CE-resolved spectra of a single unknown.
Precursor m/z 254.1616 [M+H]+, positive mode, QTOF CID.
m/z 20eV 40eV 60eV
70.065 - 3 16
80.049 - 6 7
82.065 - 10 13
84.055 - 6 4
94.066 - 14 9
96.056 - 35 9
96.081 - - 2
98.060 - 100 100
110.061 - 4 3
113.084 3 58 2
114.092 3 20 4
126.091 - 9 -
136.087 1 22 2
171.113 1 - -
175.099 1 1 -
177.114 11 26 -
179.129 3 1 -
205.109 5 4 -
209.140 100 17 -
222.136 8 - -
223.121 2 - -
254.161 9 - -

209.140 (C10H17N4O+) rules the low-energy spectrum, and 98.060 (C5H8NO+) rules the high-energy one.
Predicted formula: C11H19N5O2
Compound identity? 2-(methoxymethyl)-1-[(3-methyl-1H-1,2,4-triazol-5-yl)methyl]pyrrolidine-2-carboxamide
Report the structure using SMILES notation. C1CCN(Cc2nc(C)n[nH]2)C1(COC)C(N)=O
